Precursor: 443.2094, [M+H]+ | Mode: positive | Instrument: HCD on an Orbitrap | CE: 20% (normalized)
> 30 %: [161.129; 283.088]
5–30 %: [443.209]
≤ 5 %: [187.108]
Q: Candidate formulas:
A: C23H27FN4O4 (+1.1 ppm), C21H35ClF3O2P (+1.3 ppm), C18H27F5N4O3 (+4.1 ppm), C26H34O2S2 (+4.8 ppm); 76 CHNOPSFCl formulas within 5 ppm
Q: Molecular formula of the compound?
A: C23H27FN4O4
Q: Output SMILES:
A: Cc1[nH]c(C=C2C(=O)Nc3ccc(F)cc32)c(C)c1C(=O)NCC(O)CN1CCOCC1
